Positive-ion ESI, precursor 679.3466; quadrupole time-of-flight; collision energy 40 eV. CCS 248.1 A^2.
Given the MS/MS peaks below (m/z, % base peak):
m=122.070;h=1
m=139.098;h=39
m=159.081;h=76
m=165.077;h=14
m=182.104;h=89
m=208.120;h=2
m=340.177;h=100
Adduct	[2M+H]+
Formula	C18H21N5O2
Smiles	Cc1c(C(C)NC(=O)NCc2nnc3n2CCC3)oc2ccccc12
